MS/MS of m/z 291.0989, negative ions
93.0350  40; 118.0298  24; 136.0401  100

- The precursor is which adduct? [M-H]-
- Suggest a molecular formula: C14H16N2O5
- Formula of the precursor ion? C14H15N2O5-
- Annotate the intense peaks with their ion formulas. 136.0401 C7H6NO2-; 118.0298 C7H4NO-; 93.0350 C6H5O-
- Which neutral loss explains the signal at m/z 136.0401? C7H9NO3
- Inferred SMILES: NC(=O)c1ccc(OCC(=O)N2CCCC2C(=O)O)cc1
- So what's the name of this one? 1-[2-(4-carbamoylphenoxy)acetyl]pyrrolidine-2-carboxylic acid
- MS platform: Bruker timsTOF Pro 2
- Which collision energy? stepped 20/40/60 eV
- CCS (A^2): 171.5
